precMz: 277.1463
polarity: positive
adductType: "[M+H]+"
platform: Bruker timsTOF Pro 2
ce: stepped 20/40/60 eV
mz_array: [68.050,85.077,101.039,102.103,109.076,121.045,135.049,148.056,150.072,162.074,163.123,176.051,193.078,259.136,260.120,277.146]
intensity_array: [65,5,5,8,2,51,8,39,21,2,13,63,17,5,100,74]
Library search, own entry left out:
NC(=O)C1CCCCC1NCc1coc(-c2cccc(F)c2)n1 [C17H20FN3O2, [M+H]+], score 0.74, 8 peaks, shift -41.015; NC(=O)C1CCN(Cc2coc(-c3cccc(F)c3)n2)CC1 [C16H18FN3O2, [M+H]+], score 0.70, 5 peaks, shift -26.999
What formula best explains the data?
C14H17FN4O
Enter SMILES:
Cc1ccc(F)c2[nH]c(C(=O)N3CC(N)C(N)C3)cc12
Name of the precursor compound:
rac-(3R,4R)-1-(7-fluoro-4-methyl-1H-indole-2-carbonyl)pyrrolidine-3,4-diamine
